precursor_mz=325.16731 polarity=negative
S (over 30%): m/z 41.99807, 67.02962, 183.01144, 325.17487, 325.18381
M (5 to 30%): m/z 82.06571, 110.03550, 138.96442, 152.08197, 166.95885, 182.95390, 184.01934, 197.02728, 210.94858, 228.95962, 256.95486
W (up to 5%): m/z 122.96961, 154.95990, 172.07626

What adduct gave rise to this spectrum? [M-H]-. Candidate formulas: C10H24ClFN8O (+0.1 ppm), C18H22N4O2 (+1.0 ppm), C11H22N10S (-1.2 ppm), C13H25F3N4S (-1.9 ppm), C12H28Cl2N6 (-2.0 ppm); 16 CHNOPSFCl formulas within 5 ppm. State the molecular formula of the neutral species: C18H22N4O2. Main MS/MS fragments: 172.07626 C11H10NO-, 110.03550 C4H4N3O-, 82.06571 C5H8N-, 67.02962 C3H3N2-, 41.99807 CNO-. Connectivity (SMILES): CC(C)n1nccc1C(=O)NC1CCC(=O)NC1c1ccccc1. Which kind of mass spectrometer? Orbitrap ID-X. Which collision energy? merged NCE 20/45/60.
